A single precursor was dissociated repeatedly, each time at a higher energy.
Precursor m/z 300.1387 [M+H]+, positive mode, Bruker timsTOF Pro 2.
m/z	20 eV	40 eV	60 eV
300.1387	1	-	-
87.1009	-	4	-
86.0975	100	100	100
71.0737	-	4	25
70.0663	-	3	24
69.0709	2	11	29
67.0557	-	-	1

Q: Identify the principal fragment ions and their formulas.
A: 86.0975 C5H12N+; 71.0737 C4H9N+; 70.0663 C4H8N+; 69.0709 C5H9+
Q: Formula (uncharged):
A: C13H21N3O3S
Q: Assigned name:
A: (2S)-2-amino-3,3-dimethyl-N-(3-methyl-5-sulfamoylphenyl)butanamide
Q: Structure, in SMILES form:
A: Cc1cc(NC(=O)C(N)C(C)(C)C)cc(S(N)(=O)=O)c1
